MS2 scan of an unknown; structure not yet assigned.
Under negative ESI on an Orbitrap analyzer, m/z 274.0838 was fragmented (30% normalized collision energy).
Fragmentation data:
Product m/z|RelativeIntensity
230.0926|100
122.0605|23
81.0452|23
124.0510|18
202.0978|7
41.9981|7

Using [M-H]-, the arithmetic 274.0838 + 1.0073 gives 275.0911 Da for M.
Within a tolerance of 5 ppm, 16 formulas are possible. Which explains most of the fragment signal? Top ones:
C6H19ClN5O3P -1.2 ppm, 73%
C13H13N3O4 +1.7 ppm, 100%
C10H17ClF3NO2 +3.9 ppm, 60%
C9H17F3NO3P +4.6 ppm, 60%
C13H13N3O4 explains m/z 202.0978 as C11H12N3O-, a fragment for which C6H19ClN5O3P has no subformula.
Best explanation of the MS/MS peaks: C13H13N3O4 (+1.7 ppm, RDBE 9).
Interpretation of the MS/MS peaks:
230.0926 C12H12N3O2-, loss of carbon dioxide (CO2)
202.0978 C11H12N3O-, loss of C2O3
124.0510 C5H6N3O-, loss of C8H6O3
122.0605 C7H8NO-, loss of C6H4N2O3
81.0452 C4H5N2-, loss of C9H7NO4
41.9981 CNO-, loss of C12H12N2O3; cyanate
Substructure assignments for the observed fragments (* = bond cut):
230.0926 *C1c2ccoc2CCN1C(=O)c1cnc(C)[nH]1
124.0510 *N(*)C(=O)c1cnc(C)[nH]1
122.0605 *C1c2ccoc2CCN1*
81.0452 *c1cnc(C)[nH]1
Verdict: Cc1ncc(C(=O)N2CCc3occc3C2C(=O)O)[nH]1 (formula C13H13N3O4).
